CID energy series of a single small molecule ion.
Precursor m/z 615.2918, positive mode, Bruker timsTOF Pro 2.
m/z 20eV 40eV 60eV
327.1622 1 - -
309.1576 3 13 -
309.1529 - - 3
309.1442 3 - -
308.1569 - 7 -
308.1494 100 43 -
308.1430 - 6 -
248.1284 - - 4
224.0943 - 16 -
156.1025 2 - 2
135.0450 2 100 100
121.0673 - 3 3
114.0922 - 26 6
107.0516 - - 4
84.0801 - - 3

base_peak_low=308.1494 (C16H22NO5+); base_peak_high=135.0450 (C8H7O2+)
1. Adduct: [2M+H]+
2. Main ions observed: 308.1494 C16H22NO5+; 224.0943 C11H14NO4+; 135.0450 C8H7O2+; 114.0922 C6H12NO+
3. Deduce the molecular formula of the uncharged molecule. C16H21NO5
4. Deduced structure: COc1cccc(C(=O)N(CCC(=O)O)C2CCOCC2)c1
5. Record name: 3-[1-(3-methoxyphenyl)-N-(oxan-4-yl)formamido]propanoic acid
